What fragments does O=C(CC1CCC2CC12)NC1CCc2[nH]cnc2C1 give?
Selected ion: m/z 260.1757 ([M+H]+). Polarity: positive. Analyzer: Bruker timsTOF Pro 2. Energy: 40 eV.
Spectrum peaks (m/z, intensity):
s (above 30% of base peak): 94.066	121.076
m (5-30%): 77.039	81.070	104.050	119.061
w (below 5%): 67.055	164.082
CCS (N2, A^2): 169.2
